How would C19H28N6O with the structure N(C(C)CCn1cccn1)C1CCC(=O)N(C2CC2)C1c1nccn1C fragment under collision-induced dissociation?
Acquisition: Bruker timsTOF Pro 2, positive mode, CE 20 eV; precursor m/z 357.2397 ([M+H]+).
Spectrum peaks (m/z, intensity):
{83.0605=4%(C4H7N2+)  95.0606=3%(C5H7N2+)  123.0921=14%(C7H11N2+)  138.0918=9%(C8H12NO+)  152.1190=10%(C8H14N3+)  178.0975=4%(C9H12N3O+)  206.1293=23%(C11H16N3O+)  207.1395=7%  218.1292=2%(C12H16N3O+)  232.1447=12%(C13H18N3O+)  275.1870=6%(C15H23N4O+)  289.2026=25%(C16H25N4O+)  300.1823=100%(C16H22N5O+)  357.2400=34%(C19H29N6O+)}
CCS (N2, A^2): 180.3
